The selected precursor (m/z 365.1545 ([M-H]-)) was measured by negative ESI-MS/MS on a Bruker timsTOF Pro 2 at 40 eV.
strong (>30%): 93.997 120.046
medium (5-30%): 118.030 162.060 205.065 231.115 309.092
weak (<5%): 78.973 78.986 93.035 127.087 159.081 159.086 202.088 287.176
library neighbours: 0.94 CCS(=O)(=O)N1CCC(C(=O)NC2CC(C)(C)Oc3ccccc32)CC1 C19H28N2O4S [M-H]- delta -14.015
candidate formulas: C18H26N2O4S (+1.2 ppm), C21H23ClN4 (+1.8 ppm), C14H26N2O9 (-5.6 ppm), C20H24F2O4 (-6.8 ppm), C11H18F4N10 (-9.4 ppm); 76 CHNOPSFCl formulas within 10 ppm
formula: C18H26N2O4S
precursor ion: C18H25N2O4S-
fragments: 309.092 C14H17N2O4S-, 231.115 C13H15N2O2-, 120.046 C7H6NO-, 118.030 C7H4NO-, 93.997 CH4NO2S-
smiles: CC1(C)CC(NC(=O)C2CCN(S(C)(=O)=O)CC2)c2ccccc2O1
